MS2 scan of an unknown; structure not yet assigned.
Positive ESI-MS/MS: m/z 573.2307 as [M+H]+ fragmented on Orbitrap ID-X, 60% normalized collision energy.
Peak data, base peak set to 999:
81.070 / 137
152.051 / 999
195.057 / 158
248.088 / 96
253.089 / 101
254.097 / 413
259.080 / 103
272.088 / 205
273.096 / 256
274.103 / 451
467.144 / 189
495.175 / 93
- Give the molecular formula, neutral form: C32H30F2N4O4
- 2D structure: Cc1c(-c2c(F)cc(C(N)=O)c3[nH]c4c(c23)CCC(C(C)(C)O)C4)cccc1-n1c(=O)c2cccc(F)c2n(C)c1=O
